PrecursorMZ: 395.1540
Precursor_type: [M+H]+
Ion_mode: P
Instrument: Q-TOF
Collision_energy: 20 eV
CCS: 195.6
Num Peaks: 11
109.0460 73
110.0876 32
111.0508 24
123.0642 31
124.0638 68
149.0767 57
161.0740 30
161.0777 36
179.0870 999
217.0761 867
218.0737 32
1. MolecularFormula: C18H23FN4O3S
2. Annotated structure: c1(CN2CCS(=O)(=O)CC2)cn(C2(c3ccc(F)cc3)CCOCC2)nn1
